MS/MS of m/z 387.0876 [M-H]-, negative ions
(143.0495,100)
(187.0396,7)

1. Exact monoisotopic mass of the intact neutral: 388.0947
2. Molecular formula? C23H16O6
3. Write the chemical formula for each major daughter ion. 187.0396 C11H7O3-
4. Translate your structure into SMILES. O=C(O)c1cc2ccccc2c(Cc2c(O)c(C(=O)O)cc3ccccc23)c1O
5. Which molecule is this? Pamoic acid
6. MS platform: Orbitrap ID-X
7. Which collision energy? NCE 60%
